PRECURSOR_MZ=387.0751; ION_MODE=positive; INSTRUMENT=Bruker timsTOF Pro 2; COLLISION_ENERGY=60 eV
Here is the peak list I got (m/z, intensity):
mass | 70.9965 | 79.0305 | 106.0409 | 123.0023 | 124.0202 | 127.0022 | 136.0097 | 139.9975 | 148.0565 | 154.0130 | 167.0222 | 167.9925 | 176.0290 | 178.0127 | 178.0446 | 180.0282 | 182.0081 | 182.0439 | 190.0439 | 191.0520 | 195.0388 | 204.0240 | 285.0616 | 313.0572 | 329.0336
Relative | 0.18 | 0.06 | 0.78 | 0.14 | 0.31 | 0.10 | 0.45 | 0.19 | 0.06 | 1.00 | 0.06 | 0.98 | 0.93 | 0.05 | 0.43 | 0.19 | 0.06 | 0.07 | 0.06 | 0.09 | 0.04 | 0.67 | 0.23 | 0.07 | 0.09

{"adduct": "[M+H]+", "neutral_mass": "386.0671", "fragments": "329.0336 C15H10FN4S2+; 313.0572 C15H13N4S2+; 285.0616 C14H10FN4S+; 182.0439 C9H9FNS+; 180.0282 C9H7FNS+; 154.0130 C7H5FNS+; 139.9975 C6H3FNS+; 127.0022 C6H4FS+", "formula": "C18H15FN4OS2", "rdbe": "13", "groups": "amide, thioether, benzene ring, thiazole, pyrimidine, aryl fluoride", "smiles": "Cc1nc(-c2ncccn2)sc1C(=O)N1CCCSc2ccc(F)cc21", "name": "7-fluoro-5-[4-methyl-2-(pyrimidin-2-yl)-1,3-thiazole-5-carbonyl]-2,3,4,5-tetrahydro-1,5-benzothiazepine"}
